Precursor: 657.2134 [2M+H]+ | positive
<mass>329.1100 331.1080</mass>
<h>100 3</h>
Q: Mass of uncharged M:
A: 328.1028
Q: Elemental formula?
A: C13H20N4O2S2
Q: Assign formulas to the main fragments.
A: 329.1100 C13H21N4O2S2+
Q: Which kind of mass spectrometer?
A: Bruker timsTOF Pro 2
Q: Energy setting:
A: 20 eV
Q: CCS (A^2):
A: 250.8
